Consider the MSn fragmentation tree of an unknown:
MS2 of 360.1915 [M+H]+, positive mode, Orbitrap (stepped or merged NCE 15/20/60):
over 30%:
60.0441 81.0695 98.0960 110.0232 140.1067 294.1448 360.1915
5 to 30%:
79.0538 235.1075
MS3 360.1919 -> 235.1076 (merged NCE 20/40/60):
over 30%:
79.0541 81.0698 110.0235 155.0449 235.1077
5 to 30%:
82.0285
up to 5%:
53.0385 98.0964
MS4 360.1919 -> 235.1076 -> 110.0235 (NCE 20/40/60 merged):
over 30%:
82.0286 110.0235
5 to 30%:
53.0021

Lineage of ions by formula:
C19H26N3O4+ -(C7H11NO)-> C12H15N2O3+ -(C7H11NO)-> C5H4NO2+
Formula: C19H25N3O4
Smiles: CC(=O)NC1CCC(NC(=O)CN2C(=O)C3C4C=CC(C4)C3C2=O)CC1
